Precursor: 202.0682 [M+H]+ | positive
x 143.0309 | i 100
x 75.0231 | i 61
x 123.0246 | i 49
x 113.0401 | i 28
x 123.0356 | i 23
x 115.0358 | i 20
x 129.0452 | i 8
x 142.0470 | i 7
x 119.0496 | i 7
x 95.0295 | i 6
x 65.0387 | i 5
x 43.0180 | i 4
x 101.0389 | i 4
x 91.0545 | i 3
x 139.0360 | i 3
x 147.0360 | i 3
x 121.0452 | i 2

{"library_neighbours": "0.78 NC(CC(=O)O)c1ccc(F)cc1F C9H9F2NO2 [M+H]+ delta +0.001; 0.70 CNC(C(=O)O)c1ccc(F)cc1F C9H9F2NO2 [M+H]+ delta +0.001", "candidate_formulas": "C12H11NS (-1.5 ppm), C6H10F3NO3 (-1.8 ppm), C9H9F2NO2 (+3.9 ppm)", "formula": "C9H9F2NO2", "smiles": "NC(CC(=O)O)c1c(F)cccc1F", "name": "(3R)-3-amino-3-(2,6-difluorophenyl)propanoic acid", "instrument": "Orbitrap ID-X", "collision_energy": "60% (normalized)"}
